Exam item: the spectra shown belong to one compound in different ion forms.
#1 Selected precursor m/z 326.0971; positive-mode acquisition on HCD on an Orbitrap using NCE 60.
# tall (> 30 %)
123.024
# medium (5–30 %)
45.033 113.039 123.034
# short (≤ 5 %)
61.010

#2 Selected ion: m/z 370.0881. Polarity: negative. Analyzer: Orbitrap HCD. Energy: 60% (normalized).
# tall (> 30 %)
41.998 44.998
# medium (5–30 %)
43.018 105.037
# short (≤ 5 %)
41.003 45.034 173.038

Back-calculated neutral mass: 325.0898 from 326.0971 as [M+H]+; 325.0899 from 370.0881 as [M+HCOO]-.
Formula	C14H16FN3O3S
Fragments	from the [M+H]+ precursor, 123.024 C7H4FO+, 45.033 C2H5O+
Smiles	CCOCCSc1nnc(CNC(=O)c2ccc(F)cc2)o1
